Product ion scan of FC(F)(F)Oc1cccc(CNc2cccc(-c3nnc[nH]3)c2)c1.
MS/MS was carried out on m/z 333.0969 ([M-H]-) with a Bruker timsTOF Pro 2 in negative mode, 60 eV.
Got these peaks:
peakList <- data.frame(mass = c(103.042, 115.031, 117.047, 130.050, 131.049, 157.051, 158.059),
  intensity = c(27, 11, 11, 13, 38, 17, 100),
  annotation = c(NA, NA, NA, NA, NA, "C8H5N4-", NA))
